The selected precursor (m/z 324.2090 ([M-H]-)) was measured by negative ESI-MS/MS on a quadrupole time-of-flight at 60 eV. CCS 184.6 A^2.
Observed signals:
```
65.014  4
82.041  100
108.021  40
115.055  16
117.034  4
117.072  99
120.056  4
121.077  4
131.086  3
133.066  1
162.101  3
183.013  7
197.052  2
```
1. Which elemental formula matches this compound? C20H27N3O
2. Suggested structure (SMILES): c1cccc(C(C(=O)Nc2ccn(C3CCCCC3)n2)C(C)C)c1
